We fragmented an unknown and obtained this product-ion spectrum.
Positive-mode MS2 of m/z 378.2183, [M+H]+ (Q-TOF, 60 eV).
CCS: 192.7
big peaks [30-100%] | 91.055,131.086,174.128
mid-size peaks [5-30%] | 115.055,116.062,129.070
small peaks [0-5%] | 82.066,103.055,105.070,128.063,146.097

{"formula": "C23H27N3O2", "smiles": "CC(C(=O)Nc1ccccc1N1CCCC1=O)N1CCC(c2ccccc2)C1"}
